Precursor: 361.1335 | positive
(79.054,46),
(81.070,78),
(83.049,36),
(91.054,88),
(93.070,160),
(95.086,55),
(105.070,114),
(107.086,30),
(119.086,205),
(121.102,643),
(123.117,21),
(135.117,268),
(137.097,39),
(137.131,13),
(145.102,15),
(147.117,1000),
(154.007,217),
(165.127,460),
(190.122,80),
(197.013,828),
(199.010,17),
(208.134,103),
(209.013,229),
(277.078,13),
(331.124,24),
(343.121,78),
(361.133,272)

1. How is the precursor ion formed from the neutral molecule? [M+H]+
2. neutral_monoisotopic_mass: 360.1256
3. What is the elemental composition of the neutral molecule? C17H20N4O3S
4. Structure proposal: s1cnc(-c2nnc(C(=O)N3CC4(CCC4)C3C3CCOCC3)o2)c1
5. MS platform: Bruker timsTOF Pro 2
6. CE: 20 eV
7. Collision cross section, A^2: 186.8
